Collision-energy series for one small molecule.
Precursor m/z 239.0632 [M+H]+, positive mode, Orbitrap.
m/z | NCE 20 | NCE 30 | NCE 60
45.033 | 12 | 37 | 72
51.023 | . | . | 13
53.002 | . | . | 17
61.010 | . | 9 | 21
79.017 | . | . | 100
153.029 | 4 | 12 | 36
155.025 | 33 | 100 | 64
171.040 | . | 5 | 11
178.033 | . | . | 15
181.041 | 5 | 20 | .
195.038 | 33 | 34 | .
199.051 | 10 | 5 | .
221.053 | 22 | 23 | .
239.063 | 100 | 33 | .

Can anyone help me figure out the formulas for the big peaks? 221.053 C8H8F3N2O2+, 195.038 C6H6F3N2O2+, 181.041 C8H6FN2O2+, 155.025 C6H4FN2O2+, 153.029 C6H5N2O3+, 45.033 C2H5O+
Molecular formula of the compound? C8H9F3N2O3
Structure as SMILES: Cc1nn(CCO)c(C(F)(F)F)c1C(=O)O
Title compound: 1-(2-hydroxyethyl)-3-methyl-5-(trifluoromethyl)-1H-pyrazole-4-carboxylic acid
